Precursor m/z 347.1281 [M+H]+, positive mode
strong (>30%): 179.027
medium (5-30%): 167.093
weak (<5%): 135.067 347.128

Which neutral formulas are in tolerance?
C10H21F2N4O5P (-2.7 ppm), C17H19ClN4O2 (+3.4 ppm), C10H13F3N10O (-5.1 ppm); 87 CHNOPSFCl formulas within 10 ppm
What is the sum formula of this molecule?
C17H19ClN4O2
Substructure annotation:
methoxy, tertiary amine, benzene ring, pyrrolidine, aryl chloride
Structural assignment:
C1(CN2CC(OC)CC2c2ncn[nH]2)=Cc2cc(Cl)ccc2OC1
Substance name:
5-[(2S,4R)-1-[(6-chloro-2H-chromen-3-yl)methyl]-4-methoxypyrrolidin-2-yl]-1H-1,2,4-triazole
Which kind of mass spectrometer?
Bruker timsTOF Pro 2
Collision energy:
20 eV
